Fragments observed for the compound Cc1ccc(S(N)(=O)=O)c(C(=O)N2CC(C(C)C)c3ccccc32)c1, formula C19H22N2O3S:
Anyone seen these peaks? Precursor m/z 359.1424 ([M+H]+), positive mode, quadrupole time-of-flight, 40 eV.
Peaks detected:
+++, > 30 %:
118.042 [C8H6O+] 180.996 [C8H5O3S+] 196.076 198.023 [C8H8NO3S+] 277.146 [C19H19NO+]
++, 5–30 %:
117.034 [C8H5O+] 134.991 [C7H3OS+] 151.993 [C7H4O2S+] 153.001 [C7H5O2S+] 207.104 235.099 [C16H13NO+] 278.152
Collision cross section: 186.2
